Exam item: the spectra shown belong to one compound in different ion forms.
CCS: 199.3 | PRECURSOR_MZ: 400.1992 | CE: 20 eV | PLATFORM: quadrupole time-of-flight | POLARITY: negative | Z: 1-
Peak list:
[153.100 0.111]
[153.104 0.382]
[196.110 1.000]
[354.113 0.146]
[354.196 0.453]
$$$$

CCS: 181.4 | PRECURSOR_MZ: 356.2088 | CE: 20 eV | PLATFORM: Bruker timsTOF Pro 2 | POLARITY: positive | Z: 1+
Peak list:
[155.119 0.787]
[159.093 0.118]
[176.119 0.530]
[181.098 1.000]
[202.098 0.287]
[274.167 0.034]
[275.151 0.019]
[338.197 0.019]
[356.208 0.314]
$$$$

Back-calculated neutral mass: 355.2010 from 400.1992 as [M+HCOO]-, 355.2015 from 356.2088 as [M+H]+.
1. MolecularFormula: C19H25N5O2
2. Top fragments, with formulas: from the [M+H]+ precursor, 202.098 C11H12N3O+, 181.098 C9H13N2O2+, 176.119 C10H14N3+, 159.093 C10H11N2+, 155.119 C8H15N2O+
3. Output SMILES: Cn1nc(CCNC(=O)N2CC(NC(=O)C3CCC3)C2)c2ccccc21
